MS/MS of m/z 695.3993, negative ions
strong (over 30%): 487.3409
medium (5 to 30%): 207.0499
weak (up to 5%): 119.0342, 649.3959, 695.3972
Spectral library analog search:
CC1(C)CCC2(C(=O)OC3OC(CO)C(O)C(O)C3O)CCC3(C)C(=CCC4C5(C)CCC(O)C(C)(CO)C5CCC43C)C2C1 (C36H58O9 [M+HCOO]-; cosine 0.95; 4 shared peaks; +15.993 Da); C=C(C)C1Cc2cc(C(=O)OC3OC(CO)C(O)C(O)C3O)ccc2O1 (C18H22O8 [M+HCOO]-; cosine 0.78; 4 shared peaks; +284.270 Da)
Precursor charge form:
[M+HCOO]-
What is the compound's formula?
C36H58O10
Ontology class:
Terpene glycosides
Metabolite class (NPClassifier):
Terpenoids > Triterpenoids
Structure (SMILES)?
OC1C(O)C(CO)OC(OC(=O)C23CCC(C)C(C)(O)C2C2=CCC4C5(C)CC(O)C(O)C(C)(C)C5CCC4(C)C2(C)CC3)C1O
source_family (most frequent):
Rosaceae
Instrument:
Orbitrap ID-X
Energy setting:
NCE 20
